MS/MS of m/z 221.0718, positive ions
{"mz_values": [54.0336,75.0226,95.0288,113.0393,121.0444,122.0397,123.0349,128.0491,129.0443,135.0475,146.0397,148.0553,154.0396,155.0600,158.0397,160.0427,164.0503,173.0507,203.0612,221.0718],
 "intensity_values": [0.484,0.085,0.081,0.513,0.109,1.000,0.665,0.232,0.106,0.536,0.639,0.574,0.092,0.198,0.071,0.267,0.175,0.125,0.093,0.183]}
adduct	[M+H]+
neutral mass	220.0648
formula	C11H9FN2O2
smiles	Cc1cn(-c2ccc(F)cc2)nc1C(=O)O
instrument	Orbitrap ID-X
collision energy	60% (normalized)
